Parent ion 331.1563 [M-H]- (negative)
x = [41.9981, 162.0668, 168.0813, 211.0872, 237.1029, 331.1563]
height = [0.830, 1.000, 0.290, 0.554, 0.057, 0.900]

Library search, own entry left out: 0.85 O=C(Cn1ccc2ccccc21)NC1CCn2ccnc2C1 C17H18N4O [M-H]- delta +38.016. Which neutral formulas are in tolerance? C20H20N4O (-0.4 ppm), C17H29FOS2 (-2.4 ppm), C10H26FN4O5P (+3.3 ppm), C9H23ClF2N8O (-4.7 ppm); 23 CHNOPSFCl formulas within 5 ppm. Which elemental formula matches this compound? C20H20N4O. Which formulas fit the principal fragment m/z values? 211.0872 C13H11N2O-, 162.0668 C8H8N3O-, 41.9981 CNO-. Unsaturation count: 13. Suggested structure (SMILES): O=C(NC1CCc2nc[nH]c2C1)c1cc(C2CC2)nc2ccccc12. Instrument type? Orbitrap ID-X. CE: NCE 30%.
